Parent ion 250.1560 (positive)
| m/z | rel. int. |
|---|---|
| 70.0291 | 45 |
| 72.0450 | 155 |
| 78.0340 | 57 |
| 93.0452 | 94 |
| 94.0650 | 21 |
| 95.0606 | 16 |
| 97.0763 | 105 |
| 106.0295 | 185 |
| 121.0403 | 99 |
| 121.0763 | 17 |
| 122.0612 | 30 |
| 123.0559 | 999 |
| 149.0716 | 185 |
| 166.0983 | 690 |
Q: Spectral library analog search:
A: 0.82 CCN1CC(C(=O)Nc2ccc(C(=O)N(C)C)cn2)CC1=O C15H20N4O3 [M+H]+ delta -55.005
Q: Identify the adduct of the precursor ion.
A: [M+H]+
Q: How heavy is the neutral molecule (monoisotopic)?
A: 249.1477
Q: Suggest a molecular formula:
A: C13H19N3O2
Q: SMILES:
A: CC(C)CC(=O)Nc1ccc(C(=O)N(C)C)cn1
Q: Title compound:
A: N,N-dimethyl-6-(3-methylbutanamido)pyridine-3-carboxamide
Q: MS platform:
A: Bruker timsTOF Pro 2
Q: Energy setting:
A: 40 eV
Q: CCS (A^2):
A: 164.3
